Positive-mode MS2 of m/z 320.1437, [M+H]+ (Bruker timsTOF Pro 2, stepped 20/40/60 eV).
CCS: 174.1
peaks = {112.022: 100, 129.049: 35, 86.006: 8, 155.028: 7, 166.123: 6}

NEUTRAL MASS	319.1354
FORMULA	C16H21N3O2S
FRAGMENTS	129.049 C5H9N2S+; 112.022 C5H6NS+; 86.006 C3H4NS+
GROUPS	urea, benzene ring, thiazole
SMILES	Cc1cccc(OCC(C)NC(=O)NC(C)c2nccs2)c1
